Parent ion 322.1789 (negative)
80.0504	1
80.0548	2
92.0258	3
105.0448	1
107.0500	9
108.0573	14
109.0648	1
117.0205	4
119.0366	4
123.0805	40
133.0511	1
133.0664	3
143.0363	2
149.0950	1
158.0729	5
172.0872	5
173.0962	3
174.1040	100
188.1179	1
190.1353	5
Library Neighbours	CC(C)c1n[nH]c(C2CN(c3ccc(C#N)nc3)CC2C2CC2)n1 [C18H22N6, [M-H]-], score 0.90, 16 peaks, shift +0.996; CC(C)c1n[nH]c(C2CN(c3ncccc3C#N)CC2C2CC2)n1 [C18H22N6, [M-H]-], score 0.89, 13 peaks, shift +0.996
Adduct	[M-H]-
Candidate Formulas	C17H21N7 (+1.0 ppm), C13H26FN3O5 (+1.6 ppm), C16H25N3O4 (+5.2 ppm); 24 CHNOPSFCl formulas within 10 ppm
Formula	C17H21N7
Precursor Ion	C17H20N7-
Groups	nitrile, pyrrolidine
Smiles	CC(C)c1n[nH]c(C2CN(c3nccnc3C#N)CC2C2CC2)n1
Instrument	Bruker timsTOF Pro 2
Collision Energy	60 eV
Ccs	184.7
